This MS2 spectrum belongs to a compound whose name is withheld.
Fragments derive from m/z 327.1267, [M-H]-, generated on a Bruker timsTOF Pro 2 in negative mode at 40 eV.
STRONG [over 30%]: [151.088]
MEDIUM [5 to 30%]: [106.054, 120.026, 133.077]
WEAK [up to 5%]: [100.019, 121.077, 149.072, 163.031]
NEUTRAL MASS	328.1336
PRECURSOR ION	C17H16FN4O2-
FRAGMENTS	151.088 C8H11N2O-; 133.077 C8H9N2-; 106.054 C6H6N2-
FORMULA	C17H17FN4O2
RDBE	11
GROUPS	amide; nitrile; benzene ring; pyrazole; aryl fluoride
NAME	3-cyano-4-fluoro-N-{[(2R,3S)-2-(1H-pyrazol-4-yl)oxan-3-yl]methyl}benzamide
SMILES	N#Cc1cc(C(=O)NCC2CCCOC2c2cn[nH]c2)ccc1F
